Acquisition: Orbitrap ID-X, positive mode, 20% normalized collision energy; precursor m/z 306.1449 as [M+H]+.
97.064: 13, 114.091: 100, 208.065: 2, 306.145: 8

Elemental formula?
C15H19N3O4
Assign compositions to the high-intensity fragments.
114.091 C6H12NO+; 97.064 C6H9O+
Which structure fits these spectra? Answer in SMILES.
NC(C(=O)Nc1ccc2c(c1)OCC(=O)N2)C1CCOCC1
